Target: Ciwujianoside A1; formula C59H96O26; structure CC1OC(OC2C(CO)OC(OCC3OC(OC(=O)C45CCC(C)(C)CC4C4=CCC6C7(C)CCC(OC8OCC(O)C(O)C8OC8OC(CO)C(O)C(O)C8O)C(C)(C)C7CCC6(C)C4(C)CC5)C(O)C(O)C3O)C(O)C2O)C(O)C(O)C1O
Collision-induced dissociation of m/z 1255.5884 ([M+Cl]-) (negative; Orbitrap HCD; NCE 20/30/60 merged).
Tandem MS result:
LARGE (above 30% of base peak)	101.0236 [C4H5O3-],161.0445 [C6H9O5-],163.0598 [C6H11O5-],469.1573
